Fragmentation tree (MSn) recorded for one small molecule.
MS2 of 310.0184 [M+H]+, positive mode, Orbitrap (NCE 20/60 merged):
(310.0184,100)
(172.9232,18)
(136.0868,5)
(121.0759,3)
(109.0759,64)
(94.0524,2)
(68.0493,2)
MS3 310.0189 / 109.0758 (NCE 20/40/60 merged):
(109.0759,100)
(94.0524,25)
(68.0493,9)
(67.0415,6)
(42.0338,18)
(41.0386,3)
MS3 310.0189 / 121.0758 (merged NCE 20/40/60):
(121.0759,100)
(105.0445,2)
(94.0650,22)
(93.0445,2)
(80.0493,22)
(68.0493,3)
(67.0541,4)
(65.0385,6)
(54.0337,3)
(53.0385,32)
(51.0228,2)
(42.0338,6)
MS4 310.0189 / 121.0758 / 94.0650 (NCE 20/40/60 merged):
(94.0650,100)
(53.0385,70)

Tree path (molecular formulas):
C12H13BrN3O2+, minus C6H4BrNO2 gives C6H9N2+
C12H13BrN3O2+, minus C5H4BrNO2 gives C7H9N2+, minus CHN gives C6H8N+
{"formula": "C12H12BrN3O2", "smiles": "Cn1cnc2c1CN(C(=O)c1ccc(Br)o1)CC2", "name": "5-(5-BROMOFURAN-2-CARBONYL)-3-METHYL-3H,4H,5H,6H,7H-IMIDAZO[4,5-C]PYRIDINE"}
